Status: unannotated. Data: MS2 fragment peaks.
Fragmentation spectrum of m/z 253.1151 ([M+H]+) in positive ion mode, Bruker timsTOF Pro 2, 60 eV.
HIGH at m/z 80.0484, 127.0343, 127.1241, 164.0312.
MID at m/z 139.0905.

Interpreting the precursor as [M+H]+ gives M = 253.1151 - 1.0073, i.e. 252.1078 Da.
Tolerance 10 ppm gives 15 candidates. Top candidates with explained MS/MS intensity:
C13H14F2N2O +1.6 ppm, 100%
C9H21N2O2PS +6.7 ppm, 100%
C6H11F3N8 +7.7 ppm, 84%
C8H17FN4O2S +8.7 ppm, 100%
Tied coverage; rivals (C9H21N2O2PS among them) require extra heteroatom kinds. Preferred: C13H14F2N2O, +1.6 ppm, RDBE 7.
Proposed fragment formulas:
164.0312 C9H4F2N+, loss of C4H11NO
127.0343 C7H5F2+, loss of C6H10N2O
80.0484 C5H6N+, loss of C8H9F2NO
Substructure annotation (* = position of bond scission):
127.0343 *Cc1c(*)cc(F)cc1F
Spectrum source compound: O=C(C1CCNC1)N1CCc2c(F)cc(F)cc21, C13H14F2N2O.
Caveat: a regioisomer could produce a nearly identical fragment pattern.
